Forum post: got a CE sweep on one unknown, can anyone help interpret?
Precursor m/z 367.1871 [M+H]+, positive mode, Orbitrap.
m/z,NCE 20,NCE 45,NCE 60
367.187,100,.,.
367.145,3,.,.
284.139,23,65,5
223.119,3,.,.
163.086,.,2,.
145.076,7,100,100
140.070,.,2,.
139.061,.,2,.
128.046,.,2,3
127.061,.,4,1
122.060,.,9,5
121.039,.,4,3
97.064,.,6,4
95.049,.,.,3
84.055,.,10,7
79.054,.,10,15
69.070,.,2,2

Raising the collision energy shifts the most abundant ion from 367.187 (C19H23N6O2+) to 145.076 (C9H9N2+).
- Assign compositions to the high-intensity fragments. 284.139 C16H18N3O2+, 145.076 C9H9N2+, 79.054 C6H7+
- MolecularFormula: C19H22N6O2
- Assigned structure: Cn1ncnc1C(=O)NC1CC(Cn2ccnc2-c2ccccc2)CC1O
